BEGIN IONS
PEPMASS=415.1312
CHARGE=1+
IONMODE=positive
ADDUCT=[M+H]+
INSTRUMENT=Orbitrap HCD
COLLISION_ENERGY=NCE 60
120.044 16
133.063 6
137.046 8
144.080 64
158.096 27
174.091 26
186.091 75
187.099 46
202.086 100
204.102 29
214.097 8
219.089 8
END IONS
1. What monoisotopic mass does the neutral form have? 414.1249
2. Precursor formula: C21H23N2O5S+
3. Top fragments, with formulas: 187.099 C12H13NO+; 186.091 C12H12NO+; 174.091 C11H12NO+; 158.096 C11H12N+; 144.080 C10H10N+; 137.046 C7H7NO2+; 120.044 C7H6NO+
4. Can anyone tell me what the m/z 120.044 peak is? C7H6NO+
5. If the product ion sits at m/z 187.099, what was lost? C9H10NO4S
6. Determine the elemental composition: C21H22N2O5S
7. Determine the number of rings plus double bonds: 12
8. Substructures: ester; lactam; aniline nitrogen; sulfonamide; benzene ring
9. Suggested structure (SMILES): CCOC(=O)c1ccccc1NS(=O)(=O)c1cc2c3c(c1)CCC(=O)N3CCC2
